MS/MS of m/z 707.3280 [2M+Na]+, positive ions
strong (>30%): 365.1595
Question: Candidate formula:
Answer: C18H22N4O3
Question: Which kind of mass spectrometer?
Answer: Bruker timsTOF Pro 2
Question: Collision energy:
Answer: 40 eV
Question: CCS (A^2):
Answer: 258.6
